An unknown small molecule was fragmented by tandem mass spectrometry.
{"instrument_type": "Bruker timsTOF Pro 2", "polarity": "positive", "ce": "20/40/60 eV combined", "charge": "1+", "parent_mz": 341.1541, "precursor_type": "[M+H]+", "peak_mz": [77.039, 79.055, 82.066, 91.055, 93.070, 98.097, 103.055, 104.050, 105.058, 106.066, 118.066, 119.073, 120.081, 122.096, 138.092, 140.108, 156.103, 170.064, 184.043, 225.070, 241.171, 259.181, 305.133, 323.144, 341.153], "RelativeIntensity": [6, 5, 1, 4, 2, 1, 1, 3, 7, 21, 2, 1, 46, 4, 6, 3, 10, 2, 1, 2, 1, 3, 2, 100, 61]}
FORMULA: C16H24N2O4S
GROUPS: carboxylic acid, aniline nitrogen, sulfonamide, benzene ring, piperidine
SMILES: CN(C)c1cccc(S(=O)(=O)N2CCC(CCC(=O)O)CC2)c1
